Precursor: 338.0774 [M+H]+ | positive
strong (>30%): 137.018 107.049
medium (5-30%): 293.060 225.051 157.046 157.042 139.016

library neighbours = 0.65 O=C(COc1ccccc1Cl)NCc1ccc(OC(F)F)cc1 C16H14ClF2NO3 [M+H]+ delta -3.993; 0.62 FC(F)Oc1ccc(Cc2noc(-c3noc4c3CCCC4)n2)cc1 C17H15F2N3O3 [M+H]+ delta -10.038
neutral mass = 337.0697
candidate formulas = C15H13F2N3O2S (+1.4 ppm), C9H15F4N3O4S (-5.4 ppm), C7H12ClF4N7O2 (+7.2 ppm), C17H11F4NO2 (-7.3 ppm); 96 CHNOPSFCl formulas within 10 ppm
formula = C15H13F2N3O2S
groups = amide, benzene ring, imidazole, thiazole
name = N-{[4-(difluoromethoxy)phenyl]methyl}-2-{imidazo[2,1-b][1,3]thiazol-6-yl}acetamide
smiles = O=C(Cc1cn2ccsc2n1)NCc1ccc(OC(F)F)cc1
instrument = Bruker timsTOF Pro 2
collision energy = 40 eV
ccs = 172.3
